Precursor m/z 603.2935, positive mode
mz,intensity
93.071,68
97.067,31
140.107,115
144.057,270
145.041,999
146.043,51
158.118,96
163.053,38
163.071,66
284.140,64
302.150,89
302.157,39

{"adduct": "[2M+H]+", "formula": "C16H19N3O3", "precursor_ion": "C32H39N6O6+", "smiles": "O=C(NC1CC(O)C12CCOCC2)c1c[nH]c2cccnc12", "instrument": "Bruker timsTOF Pro 2", "collision_energy": "60 eV", "ccs": "249.6"}
